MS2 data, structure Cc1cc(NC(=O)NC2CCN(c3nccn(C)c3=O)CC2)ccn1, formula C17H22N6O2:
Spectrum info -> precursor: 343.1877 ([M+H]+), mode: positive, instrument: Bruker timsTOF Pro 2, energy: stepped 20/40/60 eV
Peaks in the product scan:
109.077 <24> = C6H9N2+ / 111.055 <2> = C5H7N2O+
135.056 <100> = C7H7N2O+ / 138.067 <19> = C6H8N3O+
164.082 <5> = C8H10N3O+ / 192.114 <31> = C10H14N3O+
209.141 <48> = C10H17N4O+ / 235.120 <3> = C11H15N4O2+
CCS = 184.9
